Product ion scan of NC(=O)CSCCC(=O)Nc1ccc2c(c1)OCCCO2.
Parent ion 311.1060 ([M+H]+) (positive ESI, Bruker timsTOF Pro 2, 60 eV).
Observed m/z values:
178.087:100 "C10H12NO2+"
166.086:29 "C9H12NO2+"
164.071:25 "C9H10NO2+"
150.068:21 "C9H10O2+"
150.056:52 "C8H8NO2+"
137.048:44 "C7H7NO2+"
136.040:49 "C7H6NO2+"
122.035:14 "C7H6O2+"
121.066:35 "C8H9O+"
121.029:16 "C7H5O2+"
109.052:28 "C6H7NO+"
108.045:33 "C6H6NO+"
107.013:21 "C6H3O2+"
92.050:15 "C6H6N+"
80.049:18 "C5H6N+"
77.039:13 "C6H5+"
CCS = 173.9
